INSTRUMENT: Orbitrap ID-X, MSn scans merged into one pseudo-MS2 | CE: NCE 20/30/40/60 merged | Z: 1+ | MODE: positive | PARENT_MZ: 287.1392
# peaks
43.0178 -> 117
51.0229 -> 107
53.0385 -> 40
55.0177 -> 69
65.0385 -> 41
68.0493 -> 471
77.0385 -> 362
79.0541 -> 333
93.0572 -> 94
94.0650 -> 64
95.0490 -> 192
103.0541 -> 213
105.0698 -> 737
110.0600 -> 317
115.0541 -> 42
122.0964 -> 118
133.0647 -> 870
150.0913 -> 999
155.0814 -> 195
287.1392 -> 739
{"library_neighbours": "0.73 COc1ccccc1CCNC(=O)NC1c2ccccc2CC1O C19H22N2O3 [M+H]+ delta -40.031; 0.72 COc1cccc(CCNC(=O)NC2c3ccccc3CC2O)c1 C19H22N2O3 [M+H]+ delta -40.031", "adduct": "[M+H-H2O]+", "formula": "C16H20N2O4", "fragments": "150.0913 C9H12NO+; 133.0647 C9H9O+; 105.0698 C8H9+", "groups": "amide; alcohol; furan", "smiles": "Cc1noc(C)c1CC(=O)NCC1(O)CCCc2occc21"}
